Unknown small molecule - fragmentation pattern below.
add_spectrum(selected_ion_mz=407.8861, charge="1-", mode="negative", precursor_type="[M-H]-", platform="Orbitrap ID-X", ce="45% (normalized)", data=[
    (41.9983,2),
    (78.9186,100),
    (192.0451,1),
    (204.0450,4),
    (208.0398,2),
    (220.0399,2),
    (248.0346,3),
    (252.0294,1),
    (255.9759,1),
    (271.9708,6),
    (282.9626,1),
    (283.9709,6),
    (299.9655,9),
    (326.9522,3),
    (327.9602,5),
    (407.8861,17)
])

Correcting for [M-H]-, the parent compound comes out at 407.8861 + 1.0073 = 408.8934 Da.
Allowing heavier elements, C15H9Br2NO3 fits at -3.8 ppm (RDBE 11).
Observed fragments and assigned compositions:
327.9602 C15H7BrNO3-, loss of hydrogen bromide (BrH)
299.9655 C14H7BrNO2-, loss of CHBrO
283.9709 C14H7BrNO-, loss of CHBrO2
271.9708 C13H7BrNO-, loss of C2HBrO2
248.0346 C15H6NO3-, loss of Br2H2
204.0450 C14H6NO-, loss of CH2Br2O2
78.9186 Br-, loss of C15H8BrNO3; bromide
These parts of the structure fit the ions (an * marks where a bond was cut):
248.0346 *c1ccc2c(c1)C(=Cc1cc(*)c(O)c(O)c1)C(=O)N2
Here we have LC3-mHTT-IN-AN1, C15H9Br2NO3, whose SMILES is O=C1Nc2ccc(Br)cc2C1=Cc1cc(O)c(O)c(Br)c1.
Chiral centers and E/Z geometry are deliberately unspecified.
